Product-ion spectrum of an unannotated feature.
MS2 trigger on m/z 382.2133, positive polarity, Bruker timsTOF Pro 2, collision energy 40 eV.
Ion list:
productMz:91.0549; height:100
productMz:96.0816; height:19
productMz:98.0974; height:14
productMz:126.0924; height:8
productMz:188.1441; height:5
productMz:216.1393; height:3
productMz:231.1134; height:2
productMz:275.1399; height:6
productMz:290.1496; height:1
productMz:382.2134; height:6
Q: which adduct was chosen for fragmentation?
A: [M+H]+
Q: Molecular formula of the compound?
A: C22H27N3O3
Q: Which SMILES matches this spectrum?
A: C(c1ccccc1)N1CCC(C)(C(=O)Nc2ccc(OCC(N)=O)cc2)CC1
